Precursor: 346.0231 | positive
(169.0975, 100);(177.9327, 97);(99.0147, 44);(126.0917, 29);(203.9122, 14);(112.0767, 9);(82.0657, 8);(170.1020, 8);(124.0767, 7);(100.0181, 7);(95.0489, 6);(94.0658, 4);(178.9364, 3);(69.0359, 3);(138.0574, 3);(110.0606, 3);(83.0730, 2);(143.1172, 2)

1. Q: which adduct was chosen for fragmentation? [M+H]+
2. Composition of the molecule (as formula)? C12H16BrN3O2S
3. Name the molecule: 1-(4-bromothiophen-3-yl)-3-[2-(1-methyl-5-oxopyrrolidin-3-yl)ethyl]urea
4. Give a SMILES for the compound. Brc1cscc1NC(=O)NCCC1CC(=O)N(C)C1
5. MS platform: Bruker timsTOF Pro 2
6. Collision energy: 40 eV
7. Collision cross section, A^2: 165.1
